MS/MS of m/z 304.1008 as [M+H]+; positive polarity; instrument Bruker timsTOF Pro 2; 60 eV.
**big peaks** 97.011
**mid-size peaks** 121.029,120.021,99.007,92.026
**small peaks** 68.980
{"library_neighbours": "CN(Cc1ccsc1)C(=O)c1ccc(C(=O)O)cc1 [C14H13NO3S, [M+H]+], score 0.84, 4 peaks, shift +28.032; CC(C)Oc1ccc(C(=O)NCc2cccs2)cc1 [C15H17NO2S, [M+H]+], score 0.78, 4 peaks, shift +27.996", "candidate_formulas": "C16H17NO3S (+2.0 ppm), C11H18ClN5OS (+4.8 ppm), C13H19Cl2N3O (+9.9 ppm); 45 CHNOPSFCl formulas within 10 ppm", "formula": "C16H17NO3S", "rdbe": "9", "smiles": "O=C(c1cccc(OCc2cccs2)c1)N1CCC(O)C1"}
